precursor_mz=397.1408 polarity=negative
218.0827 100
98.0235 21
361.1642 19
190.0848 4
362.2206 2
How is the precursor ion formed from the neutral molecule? [M-H]-. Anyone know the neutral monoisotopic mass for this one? 398.1478. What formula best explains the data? C21H22N2O6. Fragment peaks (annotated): 218.0827 C12H12NO3-; 98.0235 C4H4NO2-. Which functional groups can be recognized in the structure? carboxylic acid, amide, lactam, methoxy, benzene ring. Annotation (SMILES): COc1ccc(CNC(=O)C2CC(=O)N(c3ccccc3OC)C2)cc1C(=O)O. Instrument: Bruker timsTOF Pro 2. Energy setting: 20 eV. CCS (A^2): 215.2.
